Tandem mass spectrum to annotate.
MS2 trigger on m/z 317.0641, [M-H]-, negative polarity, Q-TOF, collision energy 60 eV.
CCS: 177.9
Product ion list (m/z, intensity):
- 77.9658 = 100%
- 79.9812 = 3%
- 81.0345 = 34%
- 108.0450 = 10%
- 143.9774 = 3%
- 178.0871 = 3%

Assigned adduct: [M-H]-. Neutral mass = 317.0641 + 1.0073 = 318.0714 Da.
At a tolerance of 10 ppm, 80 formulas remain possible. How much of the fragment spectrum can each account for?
C11H16FN4O2PS -0.6 ppm, 100%
C12H18N2O4S2 +1.8 ppm, 100%
C7H13F3N6O3S -2.6 ppm, 100%
C8H14F3N4O4P +2.8 ppm, 100%
C8H17F2N4O3PS -4.2 ppm, 100%
Tied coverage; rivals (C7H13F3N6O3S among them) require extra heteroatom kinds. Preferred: C12H18N2O4S2, +1.8 ppm, RDBE 5.
Fragment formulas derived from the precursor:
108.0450 C6H6NO-, loss of C6H11NO3S2
81.0345 C5H5O-, loss of C7H12N2O3S2
79.9812 H2NO2S-, loss of C12H15NO2S
77.9658 NO2S-, loss of C12H17NO2S
Likely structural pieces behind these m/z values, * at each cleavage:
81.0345 *c1cc(*)c(C)o1
79.9812 *S(N)(=O)=O
77.9658 *S(N)(=O)=O
The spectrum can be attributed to 4-(2-ethylthiomorpholine-4-carbonyl)-5-methylfuran-2-sulfonamide, C12H18N2O4S2, CCC1CN(C(=O)c2cc(S(N)(=O)=O)oc2C)CCS1.
